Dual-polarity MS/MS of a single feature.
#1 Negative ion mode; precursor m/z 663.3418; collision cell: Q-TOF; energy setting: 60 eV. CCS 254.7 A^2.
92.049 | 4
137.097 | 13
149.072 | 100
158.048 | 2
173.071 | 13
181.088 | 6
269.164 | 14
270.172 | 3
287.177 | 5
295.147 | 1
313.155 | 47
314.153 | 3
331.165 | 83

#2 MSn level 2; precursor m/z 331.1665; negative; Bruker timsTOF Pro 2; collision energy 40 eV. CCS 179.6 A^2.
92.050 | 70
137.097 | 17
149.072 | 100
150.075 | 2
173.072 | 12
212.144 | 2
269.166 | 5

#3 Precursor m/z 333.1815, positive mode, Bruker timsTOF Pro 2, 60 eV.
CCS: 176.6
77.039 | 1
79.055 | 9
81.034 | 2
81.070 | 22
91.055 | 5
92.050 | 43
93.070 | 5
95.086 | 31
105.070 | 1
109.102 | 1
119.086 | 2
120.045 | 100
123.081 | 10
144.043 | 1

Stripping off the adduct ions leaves 332.1745 from 663.3418 as [2M-H]-, 332.1738 from 331.1665 as [M-H]-, 332.1742 from 333.1815 as [M+H]+.
Which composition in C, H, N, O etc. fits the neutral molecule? C18H24N2O4. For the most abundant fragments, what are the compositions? from the [M+H]+ precursor, 123.081 C8H11O+; 120.045 C7H6NO+; 95.086 C7H11+; 92.050 C6H6N+; 81.070 C6H9+. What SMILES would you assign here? CNC(=O)c1ccccc1NC(=O)CC1(CC(=O)O)CCCCC1.
